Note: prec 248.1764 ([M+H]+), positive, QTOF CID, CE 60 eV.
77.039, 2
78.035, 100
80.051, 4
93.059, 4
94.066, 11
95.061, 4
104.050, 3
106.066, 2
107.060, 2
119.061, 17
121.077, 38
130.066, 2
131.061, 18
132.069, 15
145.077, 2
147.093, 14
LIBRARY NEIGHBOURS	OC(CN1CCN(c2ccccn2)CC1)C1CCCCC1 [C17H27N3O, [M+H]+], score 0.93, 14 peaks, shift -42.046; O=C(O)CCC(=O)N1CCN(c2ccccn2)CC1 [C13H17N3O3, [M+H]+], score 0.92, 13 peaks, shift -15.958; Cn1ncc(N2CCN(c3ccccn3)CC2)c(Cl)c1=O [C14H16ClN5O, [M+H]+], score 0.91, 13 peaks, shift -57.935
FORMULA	C14H21N3O
PRECURSOR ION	C14H22N3O+
FRAGMENTS	132.069 C8H8N2+; 131.061 C8H7N2+; 121.077 C7H9N2+; 119.061 C7H7N2+; 78.035 C5H4N+
SMILES	C1CC1C(O)CN1CCN(c2ccccn2)CC1
NAME	1-cyclopropyl-2-[4-(pyridin-2-yl)piperazin-1-yl]ethan-1-ol
